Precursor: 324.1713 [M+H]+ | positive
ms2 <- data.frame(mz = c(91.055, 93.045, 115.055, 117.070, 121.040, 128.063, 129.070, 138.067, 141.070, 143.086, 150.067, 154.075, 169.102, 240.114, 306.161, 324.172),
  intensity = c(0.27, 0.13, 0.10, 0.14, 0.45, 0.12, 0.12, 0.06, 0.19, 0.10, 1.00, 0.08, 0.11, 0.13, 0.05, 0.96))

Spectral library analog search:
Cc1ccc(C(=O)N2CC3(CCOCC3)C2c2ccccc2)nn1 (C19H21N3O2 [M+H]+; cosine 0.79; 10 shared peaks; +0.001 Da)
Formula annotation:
C19H21N3O2
The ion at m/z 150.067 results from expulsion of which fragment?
C12H14O
Hallmark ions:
91.055 = benzyl/tropylium
Structure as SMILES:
Cc1ccc(C(=O)N2CC(c3ccccc3)C3COCCC32)nn1
MS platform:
Bruker timsTOF Pro 2
Collision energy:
20/40/60 eV combined
Collision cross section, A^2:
182.8
